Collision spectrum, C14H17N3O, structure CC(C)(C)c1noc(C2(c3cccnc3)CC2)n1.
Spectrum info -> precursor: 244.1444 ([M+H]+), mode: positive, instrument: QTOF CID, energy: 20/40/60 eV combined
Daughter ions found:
mz=89.0389 int=4, mz=91.0545 int=45, mz=104.0499 int=18, mz=117.0578 int=47, mz=118.0656 int=100, mz=146.0605 int=21, mz=188.0823 int=45, mz=244.1448 int=45
Ion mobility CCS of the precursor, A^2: 165.4
